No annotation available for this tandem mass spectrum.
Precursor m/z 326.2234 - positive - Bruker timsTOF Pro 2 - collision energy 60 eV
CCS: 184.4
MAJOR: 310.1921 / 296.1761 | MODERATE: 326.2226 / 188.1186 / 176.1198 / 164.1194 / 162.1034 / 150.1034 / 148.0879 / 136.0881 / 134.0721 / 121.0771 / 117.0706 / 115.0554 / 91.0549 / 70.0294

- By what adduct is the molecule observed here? [M+H]+
- what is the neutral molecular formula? C20H27N3O
- Resolved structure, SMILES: CC(C)(C)c1nccc(N2CCC(c3ccccc3)C(CO)C2)n1
